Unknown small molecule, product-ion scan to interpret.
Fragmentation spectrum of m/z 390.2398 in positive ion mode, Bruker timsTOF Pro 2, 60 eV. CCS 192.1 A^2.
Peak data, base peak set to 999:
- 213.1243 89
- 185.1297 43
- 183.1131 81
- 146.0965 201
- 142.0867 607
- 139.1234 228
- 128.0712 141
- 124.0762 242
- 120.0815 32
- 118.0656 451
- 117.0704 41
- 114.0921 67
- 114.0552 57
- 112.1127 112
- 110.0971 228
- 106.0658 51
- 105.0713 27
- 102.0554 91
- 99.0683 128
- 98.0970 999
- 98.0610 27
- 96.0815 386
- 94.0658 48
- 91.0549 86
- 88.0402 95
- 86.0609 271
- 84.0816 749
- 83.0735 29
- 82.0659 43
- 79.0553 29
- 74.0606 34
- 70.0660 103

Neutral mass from [M+H]+: 390.2398 - 1.0073 = 389.2325 Da.
41 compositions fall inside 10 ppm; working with C21H31N3O4 (+2.7 ppm; RDBE 8).
Fragment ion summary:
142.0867 C7H12NO2+, loss of C14H20N2O2
118.0656 C8H8N+, loss of C13H24N2O4
98.0970 C6H12N+, loss of C15H20N2O4
96.0815 C6H10N+, loss of C15H22N2O4
84.0816 C5H10N+, loss of C16H22N2O4
Bond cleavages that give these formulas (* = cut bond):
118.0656 *C(c1ccccc1)N(*)C
Annotated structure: 2-{3-[methyl({[(2S,3S)-4-methyl-3-phenylmorpholin-2-yl]methyl})amino]-2-oxoazepan-1-yl}acetic acid (C21H31N3O4), CN(CC1OCCN(C)C1c1ccccc1)C1CCCCN(CC(=O)O)C1=O
Stereochemical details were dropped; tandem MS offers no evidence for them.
